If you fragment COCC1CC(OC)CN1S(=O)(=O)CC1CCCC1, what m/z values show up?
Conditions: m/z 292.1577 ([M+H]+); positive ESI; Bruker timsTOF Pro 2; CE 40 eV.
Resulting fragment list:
+++ (>30%): [82.066 114.092]
++ (5-30%): [71.050 80.051 83.087 98.061 113.084 146.119]
+ (<5%): [74.062 85.066 97.065]
CCS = 163.2
